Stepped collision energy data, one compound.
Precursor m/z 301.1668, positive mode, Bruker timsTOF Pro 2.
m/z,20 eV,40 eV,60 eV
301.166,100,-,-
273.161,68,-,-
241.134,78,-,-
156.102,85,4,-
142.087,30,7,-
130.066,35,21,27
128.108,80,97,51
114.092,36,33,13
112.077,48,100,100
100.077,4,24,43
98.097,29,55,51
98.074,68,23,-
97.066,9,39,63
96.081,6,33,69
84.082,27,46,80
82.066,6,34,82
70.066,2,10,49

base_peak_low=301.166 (C16H21N4O2+); base_peak_high=112.077 (C6H10NO+)
Adduct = [M+H]+
Fragments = 156.102 C8H14NO2+; 142.087 C7H12NO2+; 128.108 C7H14NO+; 114.092 C6H12NO+; 112.077 C6H10NO+; 100.077 C5H10NO+; 98.097 C6H12N+; 97.066 C6H9O+
Formula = C16H20N4O2
Name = 1-[2-(methoxymethyl)pyrrolidin-1-yl]-2-(4-phenyl-1H-1,2,3-triazol-1-yl)ethan-1-one
Smiles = COCC1CCCN1C(=O)Cn1cc(-c2ccccc2)nn1
